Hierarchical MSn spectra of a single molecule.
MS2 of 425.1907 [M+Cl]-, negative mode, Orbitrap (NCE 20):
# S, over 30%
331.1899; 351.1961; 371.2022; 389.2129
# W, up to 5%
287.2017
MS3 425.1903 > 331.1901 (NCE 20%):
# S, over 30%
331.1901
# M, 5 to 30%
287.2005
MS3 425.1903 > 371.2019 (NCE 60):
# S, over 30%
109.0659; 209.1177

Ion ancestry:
C20H32ClF2O5- -(ClF2H5O)-> C20H27O4-
C20H32ClF2O5- -(ClH3O)-> C20H29F2O4-
{"formula": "C20H32F2O5", "smiles": "CCCCC(F)(F)C1(O)CCC2C(CC(=O)C2CCCCCCC(=O)O)O1", "name": "Lubiprostone"}
